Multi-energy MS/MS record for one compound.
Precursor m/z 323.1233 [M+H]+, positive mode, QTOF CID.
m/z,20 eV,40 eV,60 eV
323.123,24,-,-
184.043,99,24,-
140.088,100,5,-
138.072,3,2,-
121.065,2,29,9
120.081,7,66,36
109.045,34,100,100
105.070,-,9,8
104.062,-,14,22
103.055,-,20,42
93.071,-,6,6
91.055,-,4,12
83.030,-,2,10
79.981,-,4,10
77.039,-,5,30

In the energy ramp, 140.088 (C8H11FN+) starts as the base peak and 109.045 (C7H6F+) ends as it.
- Key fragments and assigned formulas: 184.043 C8H10NO2S+, 140.088 C8H11FN+, 120.081 C8H10N+, 109.045 C7H6F+, 104.062 C8H8+, 79.981 H2NO2S+
- Empirical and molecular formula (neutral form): C16H19FN2O2S
- Candidate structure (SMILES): CC(c1ccc(S(N)(=O)=O)cc1)N(C)Cc1ccccc1F
